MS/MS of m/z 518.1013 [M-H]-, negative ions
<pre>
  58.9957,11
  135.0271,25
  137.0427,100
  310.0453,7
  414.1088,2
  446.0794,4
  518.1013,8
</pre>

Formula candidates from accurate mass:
C27H22FN3O3S2 (-0.2 ppm), C29H26ClNO2S2 (-1.5 ppm), C20H28ClFN5O2PS2 (-1.7 ppm); 256 CHNOPSFCl formulas within 5 ppm
Give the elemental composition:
C29H26ClNO2S2
Annotate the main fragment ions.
137.0427 C8H9S-; 135.0271 C8H7S-; 58.9957 C2H3S-
Which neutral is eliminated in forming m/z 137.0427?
C21H16ClNO2S
What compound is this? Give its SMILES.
O=C(O)CCSC(SCCc1ccccc1)c1ccc(C=Cc2ccnc3cc(Cl)ccc23)cc1
Which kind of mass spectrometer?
Orbitrap ID-X
Energy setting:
NCE 15
